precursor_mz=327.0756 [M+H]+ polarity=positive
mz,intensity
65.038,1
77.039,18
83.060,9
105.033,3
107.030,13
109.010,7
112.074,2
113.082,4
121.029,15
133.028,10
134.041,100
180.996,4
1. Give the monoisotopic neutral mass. 326.0685
2. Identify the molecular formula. C12H14N4O5S
3. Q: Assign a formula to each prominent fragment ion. 180.996 C8H5O3S+, 133.028 C8H5O2+, 121.029 C7H5O2+, 113.082 C4H9N4+, 77.039 C6H5+
4. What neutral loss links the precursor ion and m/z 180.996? C4H10N4O2
5. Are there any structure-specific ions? 105.033 = benzoyl, 77.039 = phenyl
6. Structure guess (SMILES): Cc1cc(C(=O)O)c(O)c(S(=O)(=O)Nc2nnn(C)c2C)c1
7. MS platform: Bruker timsTOF Pro 2
8. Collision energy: 60 eV
9. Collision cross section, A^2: 171.5
